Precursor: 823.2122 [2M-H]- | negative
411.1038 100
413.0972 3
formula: C21H20N2O5S
instrument: Bruker timsTOF Pro 2
collision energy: 40 eV
ccs: 261.8
